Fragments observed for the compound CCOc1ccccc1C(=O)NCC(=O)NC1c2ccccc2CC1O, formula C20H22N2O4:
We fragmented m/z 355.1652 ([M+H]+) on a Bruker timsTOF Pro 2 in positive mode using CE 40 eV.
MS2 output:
strong (>30%): 149.060 121.065 121.029
medium (5-30%): 133.065 131.050 103.055
Collision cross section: 263.6
